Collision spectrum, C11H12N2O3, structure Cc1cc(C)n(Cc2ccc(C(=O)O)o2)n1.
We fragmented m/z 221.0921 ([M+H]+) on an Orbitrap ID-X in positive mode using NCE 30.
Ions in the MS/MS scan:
79.017	6	C5H3O+
81.033	17	C5H5O+
97.028	9	C5H5O2+
97.076	4	C5H9N2+
125.023	100	C6H5O3+
